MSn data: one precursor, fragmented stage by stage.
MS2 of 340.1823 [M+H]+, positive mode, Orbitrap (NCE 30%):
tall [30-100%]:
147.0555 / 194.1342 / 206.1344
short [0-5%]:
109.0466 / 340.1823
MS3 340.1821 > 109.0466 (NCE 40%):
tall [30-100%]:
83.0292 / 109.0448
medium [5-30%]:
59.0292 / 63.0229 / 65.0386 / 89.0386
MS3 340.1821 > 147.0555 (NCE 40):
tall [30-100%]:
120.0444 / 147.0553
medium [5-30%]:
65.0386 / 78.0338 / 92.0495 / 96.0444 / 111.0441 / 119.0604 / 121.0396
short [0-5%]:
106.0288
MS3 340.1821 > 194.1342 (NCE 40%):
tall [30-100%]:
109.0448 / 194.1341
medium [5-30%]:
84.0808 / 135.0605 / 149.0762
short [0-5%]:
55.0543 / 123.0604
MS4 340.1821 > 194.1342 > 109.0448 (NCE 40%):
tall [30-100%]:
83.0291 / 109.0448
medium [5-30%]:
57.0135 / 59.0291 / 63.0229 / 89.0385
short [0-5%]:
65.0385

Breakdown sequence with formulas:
C20H23FN3O+ -(C12H16FN)-> C8H7N2O+
C20H23FN3O+ -(C8H6N2O)-> C12H17FN+ -(C5H11N)-> C7H6F+
{"formula": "C20H22FN3O", "smiles": "c1ccc(CC2CCN(Cc3nc4ccc(O)cc4[nH]3)CC2)c(F)c1"}
